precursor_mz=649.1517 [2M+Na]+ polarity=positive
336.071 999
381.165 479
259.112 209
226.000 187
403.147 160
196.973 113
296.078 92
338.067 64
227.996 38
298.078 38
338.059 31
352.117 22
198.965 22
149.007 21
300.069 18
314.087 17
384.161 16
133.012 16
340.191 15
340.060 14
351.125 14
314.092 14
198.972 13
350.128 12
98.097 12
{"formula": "C14H19NO3S2", "fragments": "336.071 C14H19NNaO3S2+, 226.000 C9H8NO2S2+", "groups": "alcohol; sulfonamide; benzene ring; thiophene", "smiles": "CC(C)C(C)(O)CNS(=O)(=O)c1cc2ccccc2s1", "instrument": "Bruker timsTOF Pro 2", "collision_energy": "20/40/60 eV combined", "ccs": "255.3"}
